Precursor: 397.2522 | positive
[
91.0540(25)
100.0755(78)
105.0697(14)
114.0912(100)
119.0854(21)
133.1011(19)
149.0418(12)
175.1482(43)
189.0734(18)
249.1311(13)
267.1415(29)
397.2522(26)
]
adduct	[M+H]+
candidate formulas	C21H33F5O (-0.6 ppm), C21H36N2O3S (+0.7 ppm), C21H34ClFN4 (-1.7 ppm), C16H31F3N6O2 (-2.9 ppm), C22H29FN6 (+2.9 ppm); 26 CHNOPSFCl formulas within 5 ppm
formula	C21H36N2O3S
fragments	267.1415 C15H23O2S+, 249.1311 C15H21OS+, 114.0912 C6H12NO+, 100.0755 C5H10NO+, 91.0540 C7H7+
smiles	CC(C)c1cc(C(C)C)c(S(=O)(=O)NCCN2CCOCC2)c(C(C)C)c1
instrument	Orbitrap ID-X
collision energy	NCE 45%
